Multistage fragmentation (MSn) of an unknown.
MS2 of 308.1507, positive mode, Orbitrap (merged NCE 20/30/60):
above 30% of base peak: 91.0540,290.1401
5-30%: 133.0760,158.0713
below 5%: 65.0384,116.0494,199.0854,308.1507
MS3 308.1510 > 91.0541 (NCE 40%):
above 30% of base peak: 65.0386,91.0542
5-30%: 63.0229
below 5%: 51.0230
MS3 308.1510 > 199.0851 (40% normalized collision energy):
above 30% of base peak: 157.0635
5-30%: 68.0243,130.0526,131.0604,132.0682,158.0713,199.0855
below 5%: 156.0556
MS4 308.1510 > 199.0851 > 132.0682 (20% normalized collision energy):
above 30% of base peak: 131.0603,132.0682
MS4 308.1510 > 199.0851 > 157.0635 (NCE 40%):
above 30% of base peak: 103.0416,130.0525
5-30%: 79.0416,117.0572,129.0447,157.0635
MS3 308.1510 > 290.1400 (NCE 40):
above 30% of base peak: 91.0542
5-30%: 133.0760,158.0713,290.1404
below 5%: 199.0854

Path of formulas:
C17H18N5O+ -(C10H11N5O)-> C7H7+
C17H18N5O+ -(C7H9O)-> C10H9N5+ -(CH2N2)-> C9H7N3+
C17H18N5O+ -(H2O)-> C17H16N5+
Q: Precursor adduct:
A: [M+H]+
Q: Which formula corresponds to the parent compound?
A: C17H17N5O
Q: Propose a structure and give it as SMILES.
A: Nc1nc(NCc2ccccc2)nc(-c2ccccc2CO)n1
Q: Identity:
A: Ogerin
